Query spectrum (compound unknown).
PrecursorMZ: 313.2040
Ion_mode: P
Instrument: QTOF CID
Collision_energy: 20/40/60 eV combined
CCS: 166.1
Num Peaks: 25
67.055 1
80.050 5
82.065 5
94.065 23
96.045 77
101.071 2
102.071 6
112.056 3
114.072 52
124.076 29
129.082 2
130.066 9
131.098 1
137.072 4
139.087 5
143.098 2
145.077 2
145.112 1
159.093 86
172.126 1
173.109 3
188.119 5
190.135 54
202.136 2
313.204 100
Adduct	[M+H]+
Formula	C15H25FN4O2
Rdbe	5
Smiles	CCc1noc(C)c1CN(C)CC1CC(F)CN1CC(N)=O
